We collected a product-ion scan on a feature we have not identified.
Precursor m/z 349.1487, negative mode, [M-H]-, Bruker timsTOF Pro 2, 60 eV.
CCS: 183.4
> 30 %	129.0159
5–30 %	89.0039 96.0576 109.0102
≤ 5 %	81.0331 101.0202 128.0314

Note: [M-H]- assumed; M = 349.1487 + 1.0073 = 350.1560 Da.
Elemental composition C17H20F2N4O2 (+1.6 ppm, RDBE 9), picked from 62 formulas within 10 ppm.
Here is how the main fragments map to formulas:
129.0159 C6H3F2O-, loss of C11H16N4O
81.0331 C5H5O-, loss of C12H14F2N4O
Fragment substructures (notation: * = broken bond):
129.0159 *Oc1ccc(F)c(F)c1
The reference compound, CCc1nc2n(n1)CCCC2NC(=O)C(C)Oc1ccc(F)c(F)c1, has the formula C17H20F2N4O2.
